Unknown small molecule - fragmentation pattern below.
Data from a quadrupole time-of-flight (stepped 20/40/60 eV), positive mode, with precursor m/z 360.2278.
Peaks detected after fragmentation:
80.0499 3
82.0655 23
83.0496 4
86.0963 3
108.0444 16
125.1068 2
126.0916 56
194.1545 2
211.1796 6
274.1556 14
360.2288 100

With [M+H]+ as the ion type, we get M = 360.2278 - 1.0073 = 359.2205.
Within 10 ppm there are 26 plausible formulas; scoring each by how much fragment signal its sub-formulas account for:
C20H29N3O3 -1.0 ppm, 100%
C15H30ClN7O +1.4 ppm, 100%
C14H30N7O2P +1.8 ppm, 100%
C16H25N9O +6.5 ppm, 100%
Candidates C20H29N3O3 and C16H25N9O share identical fragment coverage; final call C20H29N3O3 (-1.0 ppm, RDBE 8).
Proposed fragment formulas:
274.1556 C15H20N3O2+, loss of C5H10O
211.1796 C12H23N2O+, loss of C8H7NO2
126.0916 C7H12NO+, loss of C13H18N2O2
108.0444 C6H6NO+, loss of C14H24N2O2
83.0496 C5H7O+, loss of C15H23N3O2
82.0655 C5H8N+, loss of C15H22N2O3
80.0499 C5H6N+, loss of C15H24N2O3
Top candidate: N-cyclopentyl-2-{1-[3-(6-oxo-1,6-dihydropyridin-3-yl)propanoyl]piperidin-4-yl}acetamide, C20H29N3O3, SMILES C1CN(C(=O)CCc2ccc(=O)[nH]c2)CCC1CC(=O)NC1CCCC1
